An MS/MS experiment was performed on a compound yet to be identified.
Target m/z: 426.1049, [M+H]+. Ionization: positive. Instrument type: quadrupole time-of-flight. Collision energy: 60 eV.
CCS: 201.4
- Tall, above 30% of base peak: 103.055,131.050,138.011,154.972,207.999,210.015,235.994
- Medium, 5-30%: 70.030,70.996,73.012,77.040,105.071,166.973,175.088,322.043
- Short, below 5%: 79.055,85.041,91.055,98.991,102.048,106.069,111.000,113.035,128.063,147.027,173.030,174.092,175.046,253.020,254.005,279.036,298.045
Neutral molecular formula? C22H20ClN3O2S
Annotation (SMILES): c1(C2CC(=O)NCCN2C(=O)c2sc(-c3cccc(Cl)c3)nc2C)ccccc1
Identified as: 1-[2-(3-chlorophenyl)-4-methyl-1,3-thiazole-5-carbonyl]-7-phenyl-1,4-diazepan-5-one
